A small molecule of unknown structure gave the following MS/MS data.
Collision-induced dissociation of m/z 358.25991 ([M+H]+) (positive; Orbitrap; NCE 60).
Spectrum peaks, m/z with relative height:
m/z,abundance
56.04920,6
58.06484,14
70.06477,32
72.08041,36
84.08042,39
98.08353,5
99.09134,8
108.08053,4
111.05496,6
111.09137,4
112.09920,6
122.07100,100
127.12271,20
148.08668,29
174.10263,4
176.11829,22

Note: [M+H]+ assumed; M = 358.25991 - 1.0073 = 357.2526 Da.
Of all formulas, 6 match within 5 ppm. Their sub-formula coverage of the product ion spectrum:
C20H31N5O -0.6 ppm, 92%
C20H39NS2 +0.7 ppm, 39%
C15H31F4N5 +3.0 ppm, 50%
C19H35NO5 +3.1 ppm, 39%
C17H32FN5O2 -3.8 ppm, 84%
Highest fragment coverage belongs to C20H31N5O, which deviates by -0.6 ppm and has RDBE 8.
Sub-formulas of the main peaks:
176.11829 C10H14N3+, loss of C10H18N2O
148.08668 C8H10N3+, loss of C12H22N2O
127.12271 C7H15N2+, loss of C13H17N3O
122.07100 C6H8N3+, loss of C14H24N2O
99.09134 C5H11N2+, loss of C15H21N3O
84.08042 C5H10N+, loss of C15H22N4O; tetrahydropyridinium (piperidine type)
72.08041 C4H10N+, loss of C16H22N4O
70.06477 C4H8N+, loss of C16H24N4O
58.06484 C3H8N+, loss of C17H24N4O
Pieces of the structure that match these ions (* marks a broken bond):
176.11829 *C1CCN(c2cncc(C)n2)CC1
127.12271 *CN1CCN(CC)CC1
The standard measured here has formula C20H31N5O and structure CCN1CCN(CC#CCOC2CCN(c3cncc(C)n3)CC2)CC1.
